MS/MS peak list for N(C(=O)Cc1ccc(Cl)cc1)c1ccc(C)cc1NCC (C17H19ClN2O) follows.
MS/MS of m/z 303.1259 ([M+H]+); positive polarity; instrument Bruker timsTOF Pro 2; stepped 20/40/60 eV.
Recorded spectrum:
89.0388 (12%) 106.0653 (8%) 121.0764 (15%) 122.0843 (87%) 125.0157 (100%) 135.0924 (10%) 151.1237 (77%) 160.0997 (10%) 285.1156 (22%) 303.1262 (47%)
Collision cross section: 173.8
